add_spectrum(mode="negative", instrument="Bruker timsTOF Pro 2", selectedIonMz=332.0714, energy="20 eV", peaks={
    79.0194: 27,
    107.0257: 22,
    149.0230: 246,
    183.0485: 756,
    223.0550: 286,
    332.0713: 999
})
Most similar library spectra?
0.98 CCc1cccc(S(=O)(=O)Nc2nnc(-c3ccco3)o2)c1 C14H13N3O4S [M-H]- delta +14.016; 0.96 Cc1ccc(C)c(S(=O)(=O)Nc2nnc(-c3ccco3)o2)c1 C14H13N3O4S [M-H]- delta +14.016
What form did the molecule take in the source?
[M-H]-
Which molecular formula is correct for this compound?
C15H15N3O4S
Fragment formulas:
183.0485 C9H11O2S-
SMILES:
CC(C)c1ccc(S(=O)(=O)Nc2nnc(-c3ccco3)o2)cc1
Compound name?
N-[5-(furan-2-yl)-1,3,4-oxadiazol-2-yl]-4-(propan-2-yl)benzene-1-sulfonamide
